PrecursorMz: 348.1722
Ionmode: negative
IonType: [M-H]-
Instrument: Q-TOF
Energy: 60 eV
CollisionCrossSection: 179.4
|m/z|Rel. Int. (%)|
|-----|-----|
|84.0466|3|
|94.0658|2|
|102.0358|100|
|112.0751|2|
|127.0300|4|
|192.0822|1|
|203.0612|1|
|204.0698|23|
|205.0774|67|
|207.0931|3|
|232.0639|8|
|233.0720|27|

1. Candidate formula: C21H23N3O2
2. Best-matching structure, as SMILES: CC1CCC(O)CN1C(=O)Nc1c(-c2ccccc2)[nH]c2ccccc12
3. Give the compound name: rac-(2R,5S)-5-hydroxy-2-methyl-N-(2-phenyl-1H-indol-3-yl)piperidine-1-carboxamide
